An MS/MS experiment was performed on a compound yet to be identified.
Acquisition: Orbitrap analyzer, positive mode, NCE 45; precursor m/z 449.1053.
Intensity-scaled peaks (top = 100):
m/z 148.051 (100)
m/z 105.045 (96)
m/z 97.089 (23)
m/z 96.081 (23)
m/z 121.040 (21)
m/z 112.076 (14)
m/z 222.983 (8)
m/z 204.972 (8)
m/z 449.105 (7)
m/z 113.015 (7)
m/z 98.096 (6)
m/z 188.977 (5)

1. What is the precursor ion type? [M+H]+
2. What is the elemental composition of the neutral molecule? C20H21ClN4O4S
3. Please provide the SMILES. COc1ccc(Cl)cc1S(=O)(=O)NC1(c2nc(-c3ccncc3)no2)CCCCC1
